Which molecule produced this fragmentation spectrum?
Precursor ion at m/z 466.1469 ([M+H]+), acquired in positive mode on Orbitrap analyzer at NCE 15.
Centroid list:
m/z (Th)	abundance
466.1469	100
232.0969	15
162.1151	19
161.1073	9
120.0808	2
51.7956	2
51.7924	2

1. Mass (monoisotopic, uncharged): 465.1392
2. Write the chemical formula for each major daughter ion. 162.1151 C10H14N2+; 161.1073 C10H13N2+
3. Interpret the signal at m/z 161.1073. C10H13N2+
4. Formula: C21H27N3O5S2
5. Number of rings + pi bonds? 10
6. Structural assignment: COc1ccc(N2CCCCS2(=O)=O)cc1S(=O)(=O)N1CCN(c2ccccc2)CC1
